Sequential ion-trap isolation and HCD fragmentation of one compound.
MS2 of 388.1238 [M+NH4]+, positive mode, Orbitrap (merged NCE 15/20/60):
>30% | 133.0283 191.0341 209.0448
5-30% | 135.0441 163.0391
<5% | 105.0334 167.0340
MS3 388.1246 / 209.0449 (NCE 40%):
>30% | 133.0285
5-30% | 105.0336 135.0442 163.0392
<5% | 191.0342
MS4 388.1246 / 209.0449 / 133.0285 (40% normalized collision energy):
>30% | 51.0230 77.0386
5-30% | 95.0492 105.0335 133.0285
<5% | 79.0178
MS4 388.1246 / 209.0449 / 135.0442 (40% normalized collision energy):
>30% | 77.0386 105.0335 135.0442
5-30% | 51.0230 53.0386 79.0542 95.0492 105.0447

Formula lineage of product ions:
C16H22NO10+, minus C6H13NO5 gives C10H9O5+, minus C2H4O3 gives C8H5O2+
C16H22NO10+, minus C6H13NO5 gives C10H9O5+, minus C2H2O3 gives C8H7O2+
{"formula": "C16H18O10", "smiles": "O=C(O)C=Cc1cc2c(cc1OC1OC(CO)C(O)C(O)C1O)OCO2", "name": "Thyrsifloside"}
